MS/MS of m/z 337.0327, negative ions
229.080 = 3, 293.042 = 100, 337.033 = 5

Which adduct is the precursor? [M-H]-
Best-fit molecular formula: C14H14N2O4S2
NEUTRAL_LOSSES: CO2 (carbon dioxide) to 293.042
Resolved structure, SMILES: O=C(O)Cc1cccc(NS(=O)(=O)c2cnc(C3CC3)s2)c1
Q: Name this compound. 2-[3-(2-cyclopropyl-1,3-thiazole-5-sulfonamido)phenyl]acetic acid
Instrument: Bruker timsTOF Pro 2
Energy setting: 20 eV
CCS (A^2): 176.1
